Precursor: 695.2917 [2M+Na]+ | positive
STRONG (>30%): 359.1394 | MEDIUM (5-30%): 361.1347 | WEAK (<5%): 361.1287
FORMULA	C17H24N2O3S
PRECURSOR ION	C34H48N4NaO6S2+
INSTRUMENT	Bruker timsTOF Pro 2
COLLISION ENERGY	20 eV
CCS	242.2
